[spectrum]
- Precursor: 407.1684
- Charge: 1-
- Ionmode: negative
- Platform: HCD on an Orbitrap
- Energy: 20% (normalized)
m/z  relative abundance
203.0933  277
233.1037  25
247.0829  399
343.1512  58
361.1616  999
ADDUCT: [M+HCOO]-
CANDIDATE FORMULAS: C16H22N6O4 (-0.2 ppm), C11H25F3N6O2S (-2.7 ppm), C15H26F4O5 (-4.0 ppm), C16H25ClF2N4O (+4.7 ppm); 34 CHNOPSFCl formulas within 5 ppm
FORMULA: C16H22N6O4
PRECURSOR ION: C17H23N6O6-
FRAGMENTS: 361.1616 C16H21N6O4-; 343.1512 C16H19N6O3-; 247.0829 C11H11N4O3-; 203.0933 C10H11N4O-
NEUTRAL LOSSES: CH2O2 (formic acid from the adduct) to 361.1616
CLASS: Amino acids, peptides, and analogues
NP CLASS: Amino acids and Peptides; Small peptides; Tripeptides
GROUPS: amide, lactam, pyrrolidine, imidazole
NAME: protirelin
SMILES: c1ncc(CC(NC(=O)C2CCC(=O)N2)C(=O)N2CCCC2C(N)=O)[nH]1
REPORTED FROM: Homo sapiens
